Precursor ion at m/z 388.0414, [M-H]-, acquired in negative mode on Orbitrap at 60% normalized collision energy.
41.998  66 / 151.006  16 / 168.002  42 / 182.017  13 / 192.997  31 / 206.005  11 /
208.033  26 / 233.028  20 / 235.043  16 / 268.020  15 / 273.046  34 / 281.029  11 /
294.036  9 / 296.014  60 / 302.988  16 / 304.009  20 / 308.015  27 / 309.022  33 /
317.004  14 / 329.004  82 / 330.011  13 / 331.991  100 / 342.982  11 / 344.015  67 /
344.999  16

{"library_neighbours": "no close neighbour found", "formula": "C19H14Cl2FN3O", "fragments": "344.015 C17H9Cl2FN3-, 329.004 C17H8Cl2FN2-, 309.022 C17H7ClFN2O-, 273.046 C17H6FN2O-, 208.033 C11H8ClFN-, 192.997 C9H3ClFN2-, 168.002 C8H4ClFN-, 41.998 CNO-", "diagnostic_ions": "41.998 = cyanate", "rdbe": "13", "name": "Cipargamin", "smiles": "CC1Cc2c([nH]c3cc(Cl)c(F)cc23)C2(N1)C(=O)Nc1ccc(Cl)cc12"}
